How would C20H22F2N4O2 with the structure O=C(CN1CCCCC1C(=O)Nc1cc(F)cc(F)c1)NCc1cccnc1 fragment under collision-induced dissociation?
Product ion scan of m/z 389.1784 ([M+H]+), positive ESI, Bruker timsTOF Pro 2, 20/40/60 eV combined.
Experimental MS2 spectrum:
mz: 84.0813, int: 11 C5H10N+;
mz: 92.0496, int: 2 C6H6N+;
mz: 96.0811, int: 53 C6H10N+;
mz: 142.0468, int: 3 C7H6F2N+;
mz: 232.1448, int: 100 C13H18N3O+;
mz: 253.1146, int: 2 C13H15F2N2O+;
mz: 389.1786, int: 23 C20H23F2N4O2+
